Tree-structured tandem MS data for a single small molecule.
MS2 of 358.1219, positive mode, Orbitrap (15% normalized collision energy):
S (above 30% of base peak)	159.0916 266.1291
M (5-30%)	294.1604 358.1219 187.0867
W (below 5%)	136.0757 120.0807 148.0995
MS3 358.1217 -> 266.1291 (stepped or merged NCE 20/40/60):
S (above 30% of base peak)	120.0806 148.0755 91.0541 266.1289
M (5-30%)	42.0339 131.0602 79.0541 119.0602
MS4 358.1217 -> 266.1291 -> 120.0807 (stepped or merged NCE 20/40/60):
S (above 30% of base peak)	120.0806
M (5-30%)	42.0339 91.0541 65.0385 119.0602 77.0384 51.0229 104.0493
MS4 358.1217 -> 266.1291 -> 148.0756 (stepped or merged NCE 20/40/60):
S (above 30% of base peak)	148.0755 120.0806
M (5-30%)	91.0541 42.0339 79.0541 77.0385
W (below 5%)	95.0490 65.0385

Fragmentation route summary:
C18H20N3O3S+ -(C2H4O2S)-> C16H16N3O+ -(C8H6N2O)-> C8H10N+
C18H20N3O3S+ -(C2H4O2S)-> C16H16N3O+ -(C7H6N2)-> C9H10NO+
Ion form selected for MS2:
[M+H]+
What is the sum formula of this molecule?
C18H19N3O3S
Annotated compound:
2-(3-cyclopropyl-2,2-dioxo-1,3-dihydro-2lambda6,1,3-benzothiadiazol-1-yl)-N-methyl-N-phenylacetamide
Deduced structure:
O=C(CN1c2ccccc2N(C2CC2)S1(=O)=O)N(C)c1ccccc1
